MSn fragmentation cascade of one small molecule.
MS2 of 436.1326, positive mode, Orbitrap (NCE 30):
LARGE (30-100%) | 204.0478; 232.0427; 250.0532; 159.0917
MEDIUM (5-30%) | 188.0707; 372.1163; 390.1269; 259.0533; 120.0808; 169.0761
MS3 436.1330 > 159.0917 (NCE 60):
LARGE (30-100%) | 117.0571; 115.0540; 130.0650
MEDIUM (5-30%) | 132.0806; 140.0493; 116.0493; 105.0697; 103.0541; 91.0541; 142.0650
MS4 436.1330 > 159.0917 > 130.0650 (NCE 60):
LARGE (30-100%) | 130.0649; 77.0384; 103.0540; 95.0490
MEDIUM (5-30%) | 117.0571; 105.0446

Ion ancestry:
C23H22N3O4S+ -(C13H11NO4S)-> C10H11N2+ -(CH3N)-> C9H8N+
{"adduct": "[M+H]+", "formula": "C23H21N3O4S", "smiles": "c1cccc2c(CC(NC(=O)Cc3csc(-c4ccc(OC)cc4)n3)C(=O)O)c[nH]c12"}
